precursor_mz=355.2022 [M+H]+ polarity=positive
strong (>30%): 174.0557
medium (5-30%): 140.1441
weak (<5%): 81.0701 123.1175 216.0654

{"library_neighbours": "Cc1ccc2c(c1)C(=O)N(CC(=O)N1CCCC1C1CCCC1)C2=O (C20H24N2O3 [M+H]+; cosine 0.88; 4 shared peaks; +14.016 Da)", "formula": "C21H26N2O3", "precursor_ion": "C21H27N2O3+", "fragments": "174.0557 C10H8NO2+, 140.1441 C9H18N+, 81.0701 C6H9+", "smiles": "Cc1ccc2c(c1)C(=O)N(CCC(=O)N1CCCC3CCCCC31)C2=O", "instrument": "Bruker timsTOF Pro 2", "collision_energy": "40 eV", "ccs": "189.7"}
